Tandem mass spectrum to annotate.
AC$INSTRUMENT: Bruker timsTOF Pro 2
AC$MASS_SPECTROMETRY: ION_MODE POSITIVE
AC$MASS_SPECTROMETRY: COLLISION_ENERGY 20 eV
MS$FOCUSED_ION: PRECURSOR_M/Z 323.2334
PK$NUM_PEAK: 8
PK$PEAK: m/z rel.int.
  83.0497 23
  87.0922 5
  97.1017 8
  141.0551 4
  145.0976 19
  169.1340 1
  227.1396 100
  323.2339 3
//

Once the [M+H]+ adduct is accounted for, M = 323.2334 - 1.0073 = 322.2261 Da.
Candidate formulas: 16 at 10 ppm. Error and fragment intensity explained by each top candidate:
C11H30N8OS -0.6 ppm, 100%
C18H30N2O3 +1.5 ppm, 100%
C12H31N6O2P +4.7 ppm, 100%
Fragment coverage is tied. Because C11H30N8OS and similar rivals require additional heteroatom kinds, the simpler C18H30N2O3 is chosen (+1.5 ppm; RDBE 5).
Fragments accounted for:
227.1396 C11H19N2O3+, loss of C7H12
145.0976 C6H13N2O2+, loss of C12H18O
97.1017 C7H13+, loss of C11H18N2O3
87.0922 C4H11N2+, loss of C14H20O3
83.0497 C5H7O+, loss of C13H24N2O2
Fragment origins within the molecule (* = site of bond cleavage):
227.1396 *OCC(=O)N1CCN(C(=O)C2CC2C)CC1
145.0976 *OCC(=O)N1CCN(*)CC1
97.1017 *C1CCCC(C)C1
87.0922 *N1CCN(*)CC1
Our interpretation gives 2-[(3-methylcyclohexyl)oxy]-1-[4-(2-methylcyclopropanecarbonyl)piperazin-1-yl]ethan-1-one (C18H30N2O3): CC1CCCC(OCC(=O)N2CCN(C(=O)C3CC3C)CC2)C1
